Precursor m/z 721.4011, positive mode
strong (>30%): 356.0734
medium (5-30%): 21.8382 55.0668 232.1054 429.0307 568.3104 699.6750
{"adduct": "[2M+H]+", "formula": "C19H25FN4O2", "instrument": "Bruker timsTOF Pro 2", "collision_energy": "60 eV", "ccs": "255.4"}
